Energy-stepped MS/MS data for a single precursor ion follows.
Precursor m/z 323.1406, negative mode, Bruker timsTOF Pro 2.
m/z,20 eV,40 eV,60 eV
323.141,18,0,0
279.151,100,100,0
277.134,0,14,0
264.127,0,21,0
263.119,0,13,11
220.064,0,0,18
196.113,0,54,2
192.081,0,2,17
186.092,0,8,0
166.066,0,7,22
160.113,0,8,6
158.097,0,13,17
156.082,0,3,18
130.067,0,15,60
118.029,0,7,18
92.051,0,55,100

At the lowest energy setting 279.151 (C18H19N2O-) is the base peak; at the highest, 92.051 (C6H6N-) is.
Adduct: [M-H]-
Fragments: 279.151 C18H19N2O-; 277.134 C18H17N2O-; 264.127 C17H16N2O-; 263.119 C17H15N2O-; 220.064 C14H8N2O-; 158.097 C11H12N-; 156.082 C11H10N-; 130.067 C9H8N-
Formula: C19H20N2O3
Smiles: Cc1c(C(=O)O)cncc1C(=O)N1CCCC(C)c2ccccc21
